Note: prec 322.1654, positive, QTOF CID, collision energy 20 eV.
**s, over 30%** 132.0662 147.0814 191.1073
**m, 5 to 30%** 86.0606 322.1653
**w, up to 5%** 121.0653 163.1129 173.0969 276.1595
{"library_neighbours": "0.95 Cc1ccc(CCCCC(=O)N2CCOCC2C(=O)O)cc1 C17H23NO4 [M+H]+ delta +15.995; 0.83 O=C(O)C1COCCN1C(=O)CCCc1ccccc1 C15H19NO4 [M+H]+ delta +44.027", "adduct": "[M+H]+", "candidate_formulas": "C18H27NS2 (-1.1 ppm), C17H23NO5 (+1.6 ppm), C15H20FN5O2 (-6.2 ppm), C10H20FN7O4 (+6.4 ppm), C16H24N3O2P (-7.8 ppm); 28 CHNOPSFCl formulas within 10 ppm", "formula": "C17H23NO5", "precursor_ion": "C17H24NO5+", "name": "4-[5-(4-methoxyphenyl)pentanoyl]morpholine-3-carboxylic acid", "smiles": "COc1ccc(CCCCC(=O)N2CCOCC2C(=O)O)cc1"}
